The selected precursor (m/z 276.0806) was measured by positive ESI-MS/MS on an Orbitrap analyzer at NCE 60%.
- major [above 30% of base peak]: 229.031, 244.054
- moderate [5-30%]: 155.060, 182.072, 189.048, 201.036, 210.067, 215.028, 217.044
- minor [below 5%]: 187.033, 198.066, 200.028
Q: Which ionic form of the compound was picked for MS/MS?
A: [M+H]+
Q: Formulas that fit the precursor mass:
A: C13H10F5N (-0.1 ppm), C8H16F2NO5P (-0.3 ppm), C9H16ClF2NO4 (-1.0 ppm), C13H13N3O2S (+1.7 ppm); 19 CHNOPSFCl formulas within 5 ppm
Q: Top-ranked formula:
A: C13H13N3O2S
Q: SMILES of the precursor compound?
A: COc1cc(-c2ccccn2)nc(C=NO)c1SC
Q: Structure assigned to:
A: Collismycin A
